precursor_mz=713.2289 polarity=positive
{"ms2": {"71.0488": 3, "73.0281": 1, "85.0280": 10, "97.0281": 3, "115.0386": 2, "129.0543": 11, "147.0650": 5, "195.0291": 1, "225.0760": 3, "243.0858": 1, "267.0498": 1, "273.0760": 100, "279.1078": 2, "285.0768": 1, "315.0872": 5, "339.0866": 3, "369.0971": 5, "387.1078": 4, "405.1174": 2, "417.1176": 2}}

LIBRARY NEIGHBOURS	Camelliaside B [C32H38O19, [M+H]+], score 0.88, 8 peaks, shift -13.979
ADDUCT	[M+H]+
NEUTRAL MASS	712.2215
FORMULA	C32H40O18
FRAGMENTS	273.0760 C15H13O5+; 129.0543 C6H9O3+; 85.0280 C4H5O2+
CLASS	Flavonoids / Flavonoid glycosides
NP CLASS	Shikimates and Phenylpropanoids; Flavonoids
SMILES	CC1OC(OC2C(Oc3cc(O)c4c(c3)OC(c3ccc(O)cc3)CC4=O)OC(COC3OCC(O)C(O)C3O)C(O)C2O)C(O)C(O)C1O
NAME	Theaflavanoside II
REPORTED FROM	Camellia sinensis
INSTRUMENT	Orbitrap ID-X
COLLISION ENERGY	NCE 20%
